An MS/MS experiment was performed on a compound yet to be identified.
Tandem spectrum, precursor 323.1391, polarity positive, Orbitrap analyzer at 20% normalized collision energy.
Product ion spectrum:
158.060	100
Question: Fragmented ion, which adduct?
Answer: [M+H]+
Question: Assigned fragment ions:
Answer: 158.060 C10H8NO+
Question: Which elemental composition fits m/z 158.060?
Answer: C10H8NO+
Question: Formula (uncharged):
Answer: C19H18N2O3
Question: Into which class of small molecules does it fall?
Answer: Organic acids and derivatives / Carboxylic acids and derivatives
Question: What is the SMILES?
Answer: Cn1ccc2cc(C(=O)NC(Cc3ccccc3)C(=O)O)ccc21
Question: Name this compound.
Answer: EiM08-36796
